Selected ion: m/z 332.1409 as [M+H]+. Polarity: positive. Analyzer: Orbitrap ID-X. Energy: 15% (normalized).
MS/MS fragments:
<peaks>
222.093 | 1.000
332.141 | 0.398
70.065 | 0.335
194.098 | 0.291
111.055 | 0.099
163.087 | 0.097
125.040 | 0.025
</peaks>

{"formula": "C17H18FN3O3", "smiles": "O=C(COc1ccccc1F)N1CCC(Oc2ccc(C)nn2)C1"}
